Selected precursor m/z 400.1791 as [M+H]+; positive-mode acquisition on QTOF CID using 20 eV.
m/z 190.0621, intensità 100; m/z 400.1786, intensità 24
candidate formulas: C20H25N5O2S (-2.7 ppm), C20H22FN5O3 (+2.9 ppm), C11H25F4N5O6 (-5.7 ppm), C17H23F6N3O (-6.8 ppm), C17H24ClF2N7 (-7.9 ppm); 86 CHNOPSFCl formulas within 10 ppm
formula: C20H22FN5O3
groups: amide, methoxy, aniline nitrogen, benzene ring, pyridine, piperazine, pyrazole
name: 1-(4-fluoro-3-methoxyphenyl)-4-{4-methoxy-1-methyl-1H-pyrazolo[3,4-b]pyridine-5-carbonyl}piperazine
smiles: c1(N2CCN(C(=O)c3cnc4c(cnn4C)c3OC)CC2)ccc(F)c(OC)c1
